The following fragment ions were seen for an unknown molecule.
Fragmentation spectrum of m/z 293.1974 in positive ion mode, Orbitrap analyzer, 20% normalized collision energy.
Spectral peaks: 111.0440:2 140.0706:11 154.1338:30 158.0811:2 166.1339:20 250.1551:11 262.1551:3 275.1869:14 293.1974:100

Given [M+H]+, one obtains M = 293.1974 - 1.0073 = 292.1901 Da.
Only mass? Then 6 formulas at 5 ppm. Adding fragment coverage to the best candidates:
C15H24N4O2 +0.7 ppm, 97%
C8H24N10S -1.7 ppm, 33%
C12H25FN4O3 -3.2 ppm, 35%
C15H24N4O2 accounts for the largest share of fragment intensity and is selected (+0.7 ppm, RDBE 6).
Consistent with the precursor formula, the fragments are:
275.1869 C15H23N4O+, loss of water (H2O)
250.1551 C13H20N3O2+, loss of C2H5N
166.1339 C9H16N3+, loss of C6H9NO2
154.1338 C8H16N3+, loss of C7H9NO2
140.0706 C7H10NO2+, loss of C8H15N3
Interpreted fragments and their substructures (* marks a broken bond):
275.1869 *CC1CNCC1(C*)C(=O)Nc1ccn(CCC(C)C)n1
250.1551 *C1COCC1(*)C(=O)Nc1ccn(CCC(C)C)n1
154.1338 *Nc1ccn(CCC(C)C)n1
140.0706 *C(=O)C12CNCC1COC2
Compound: c1cc(NC(=O)C23CNCC2COC3)nn1CCC(C)C; Formula: C15H24N4O2
